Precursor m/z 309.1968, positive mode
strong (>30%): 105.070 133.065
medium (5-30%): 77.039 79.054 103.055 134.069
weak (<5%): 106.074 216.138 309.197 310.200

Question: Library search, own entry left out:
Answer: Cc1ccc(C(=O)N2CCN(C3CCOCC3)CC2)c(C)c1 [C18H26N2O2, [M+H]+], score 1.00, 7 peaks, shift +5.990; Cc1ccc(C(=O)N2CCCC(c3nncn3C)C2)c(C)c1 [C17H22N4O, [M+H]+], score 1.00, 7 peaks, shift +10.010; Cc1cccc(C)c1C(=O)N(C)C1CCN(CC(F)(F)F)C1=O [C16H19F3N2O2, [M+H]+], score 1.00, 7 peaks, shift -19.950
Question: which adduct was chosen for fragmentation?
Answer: [M+H]+
Question: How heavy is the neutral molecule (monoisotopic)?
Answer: 308.1889
Question: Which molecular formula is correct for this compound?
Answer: C20H24N2O
Question: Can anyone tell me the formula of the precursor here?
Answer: C20H25N2O+
Question: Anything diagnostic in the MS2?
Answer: 77.039 = phenyl
Question: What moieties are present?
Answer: amide, aniline nitrogen, benzene ring, piperidine
Question: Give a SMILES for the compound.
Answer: Cc1ccc(C(=O)N2CCC(Nc3ccccc3)CC2)c(C)c1
Question: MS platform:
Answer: Bruker timsTOF Pro 2
Question: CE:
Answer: stepped 20/40/60 eV
Question: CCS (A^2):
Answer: 180.1
